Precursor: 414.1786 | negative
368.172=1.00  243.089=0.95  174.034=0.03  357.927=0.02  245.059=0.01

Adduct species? [M+HCOO]-. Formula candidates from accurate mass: C19H23N5O3 (+0.8 ppm), C19H23F4N3 (-6.5 ppm), C13H28ClN5O5 (+6.8 ppm); 51 CHNOPSFCl formulas within 10 ppm. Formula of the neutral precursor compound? C19H23N5O3. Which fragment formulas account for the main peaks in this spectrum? 368.172 C19H22N5O3-; 243.089 C12H11N4O2-. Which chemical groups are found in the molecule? nitrile, urea, piperazine, furan. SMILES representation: CC1CCCC1NC(=O)N1CCN(c2oc(-c3ccco3)nc2C#N)CC1. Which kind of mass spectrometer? Bruker timsTOF Pro 2. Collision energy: 20 eV. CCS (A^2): 206.7.
